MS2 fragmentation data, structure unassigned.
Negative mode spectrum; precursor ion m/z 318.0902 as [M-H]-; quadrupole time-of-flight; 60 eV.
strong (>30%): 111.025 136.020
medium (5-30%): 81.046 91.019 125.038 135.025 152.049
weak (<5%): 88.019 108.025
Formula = C15H14FN3O4
Smiles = Cn1ncc(C(=O)O)c1C(=O)NC1CCOc2ccc(F)cc21
